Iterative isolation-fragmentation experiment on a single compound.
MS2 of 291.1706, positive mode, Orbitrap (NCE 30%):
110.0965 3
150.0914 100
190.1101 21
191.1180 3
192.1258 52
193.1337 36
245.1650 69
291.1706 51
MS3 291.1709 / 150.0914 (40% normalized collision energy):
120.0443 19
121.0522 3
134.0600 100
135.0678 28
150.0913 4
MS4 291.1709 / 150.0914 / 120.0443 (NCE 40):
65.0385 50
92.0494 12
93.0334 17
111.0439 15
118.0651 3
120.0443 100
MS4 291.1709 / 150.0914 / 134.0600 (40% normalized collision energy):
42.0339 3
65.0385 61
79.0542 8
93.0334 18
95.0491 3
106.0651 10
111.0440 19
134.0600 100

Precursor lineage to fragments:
C16H23N2O3+, minus C7H11NO2 gives C9H12NO+, minus C2H6 gives C7H6NO+
C16H23N2O3+, minus C7H11NO2 gives C9H12NO+, minus CH4 gives C8H8NO+
1. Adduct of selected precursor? [M+H]+
2. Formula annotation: C16H22N2O3
3. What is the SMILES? COc1ccccc1N1CCN(C(C(=O)O)C2CC2)CC1
